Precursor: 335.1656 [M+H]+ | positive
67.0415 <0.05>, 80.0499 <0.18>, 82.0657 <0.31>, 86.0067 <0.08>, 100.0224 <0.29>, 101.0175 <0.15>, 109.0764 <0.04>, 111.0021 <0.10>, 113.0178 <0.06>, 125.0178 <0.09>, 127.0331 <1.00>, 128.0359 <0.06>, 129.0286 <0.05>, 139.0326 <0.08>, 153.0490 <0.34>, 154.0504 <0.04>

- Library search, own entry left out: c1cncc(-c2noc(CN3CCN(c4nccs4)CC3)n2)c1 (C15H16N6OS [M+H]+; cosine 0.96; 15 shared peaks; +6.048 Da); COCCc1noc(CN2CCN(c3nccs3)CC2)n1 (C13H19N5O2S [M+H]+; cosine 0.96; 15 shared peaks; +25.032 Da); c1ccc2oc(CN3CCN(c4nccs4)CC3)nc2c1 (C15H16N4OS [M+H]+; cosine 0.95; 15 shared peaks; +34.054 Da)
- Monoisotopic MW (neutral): 334.1576
- Possible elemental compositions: C15H22N6OS (+2.2 ppm), C14H27ClN4OS (-3.3 ppm), C13H24FN4O3P (+3.9 ppm), C9H22ClF3N8 (-7.4 ppm); 43 CHNOPSFCl formulas within 10 ppm
- Formula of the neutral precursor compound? C15H22N6OS
- Write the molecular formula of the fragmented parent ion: C15H23N6OS+
- Top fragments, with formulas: 153.0490 C7H9N2S+; 139.0326 C6H7N2S+; 127.0331 C5H7N2S+; 125.0178 C5H5N2S+; 111.0021 C4H3N2S+; 101.0175 C3H5N2S+; 82.0657 C5H8N+; 80.0499 C5H6N+
- Which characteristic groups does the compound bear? amide, tertiary amine, piperazine, pyrazole, thiazole
- 2D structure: Cc1nn(C)c(C)c1NC(=O)CN1CCN(c2nccs2)CC1
- Instrument: Bruker timsTOF Pro 2
- CE: 60 eV
- CCS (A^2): 183.9
